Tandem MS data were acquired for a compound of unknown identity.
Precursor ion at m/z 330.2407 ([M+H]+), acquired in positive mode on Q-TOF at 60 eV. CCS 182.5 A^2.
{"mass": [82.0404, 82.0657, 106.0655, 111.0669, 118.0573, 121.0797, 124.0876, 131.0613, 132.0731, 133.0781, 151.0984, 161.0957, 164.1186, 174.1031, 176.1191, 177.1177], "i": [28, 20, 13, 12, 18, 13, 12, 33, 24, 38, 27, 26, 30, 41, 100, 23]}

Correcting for [M+H]+, the parent compound comes out at 330.2407 - 1.0073 = 329.2334 Da.
Exam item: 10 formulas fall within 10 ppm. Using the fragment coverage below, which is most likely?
C14H28FN7O -1.6 ppm, 45%
C17H27N7 +1.9 ppm, 74%
C14H31N7S -8.3 ppm, 39%
Top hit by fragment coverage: C17H27N7 [+1.9 ppm, RDBE 8]
Fragment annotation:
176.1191 C10H14N3+, loss of C7H14N4
174.1031 C10H12N3+, loss of C7H16N4
164.1186 C9H14N3+, loss of C8H14N4
133.0781 C8H9N2+, loss of C9H19N5
131.0613 C8H7N2+, loss of C9H21N5
Assign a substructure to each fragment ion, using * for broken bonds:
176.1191 *CCCC(*)c1ccc(N(C)C)nn1
174.1031 *CCCC(*)c1ccc(N(C)C)nn1
164.1186 *CCC(*)c1ccc(N(C)C)nn1
Hit: 6-{1-[(1-tert-butyl-1H-1,2,4-triazol-5-yl)methyl]pyrrolidin-2-yl}-N,N-dimethylpyridazin-3-amine, C17H27N7, CN(C)c1ccc(C2CCCN2Cc2ncnn2C(C)(C)C)nn1
